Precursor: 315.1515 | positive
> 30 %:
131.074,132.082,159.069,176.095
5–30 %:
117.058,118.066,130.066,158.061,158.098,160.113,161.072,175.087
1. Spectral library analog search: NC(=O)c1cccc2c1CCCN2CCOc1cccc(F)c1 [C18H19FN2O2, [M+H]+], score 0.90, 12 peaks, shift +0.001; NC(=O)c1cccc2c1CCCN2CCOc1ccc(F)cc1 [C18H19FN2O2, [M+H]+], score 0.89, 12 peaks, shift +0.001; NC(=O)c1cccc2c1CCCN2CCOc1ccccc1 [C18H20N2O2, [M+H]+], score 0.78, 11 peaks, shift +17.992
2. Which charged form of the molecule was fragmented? [M+H]+
3. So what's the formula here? C18H19FN2O2
4. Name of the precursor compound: 1-[2-(2-fluorophenoxy)ethyl]-1,2,3,4-tetrahydroquinoline-5-carboxamide
5. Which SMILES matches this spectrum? NC(=O)c1cccc2c1CCCN2CCOc1ccccc1F
6. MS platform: Bruker timsTOF Pro 2
7. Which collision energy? 40 eV
